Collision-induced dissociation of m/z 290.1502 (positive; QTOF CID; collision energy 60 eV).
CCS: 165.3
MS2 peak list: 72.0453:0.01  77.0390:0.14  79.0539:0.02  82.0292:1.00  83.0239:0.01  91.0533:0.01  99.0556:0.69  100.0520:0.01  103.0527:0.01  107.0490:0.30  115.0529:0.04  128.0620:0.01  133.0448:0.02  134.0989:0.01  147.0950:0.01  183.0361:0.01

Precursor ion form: [M+H]+. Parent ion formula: C15H20N3O3+. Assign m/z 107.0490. C7H7O+. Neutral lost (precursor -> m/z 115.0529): C6H13N3O3. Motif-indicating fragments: 107.0490 = hydroxybenzyl, 77.0390 = phenyl. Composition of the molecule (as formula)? C15H19N3O3. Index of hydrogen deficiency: 8. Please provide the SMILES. C(Cc1ccc(O)cc1)C(C)NC(=O)Nc1cc(C)no1.
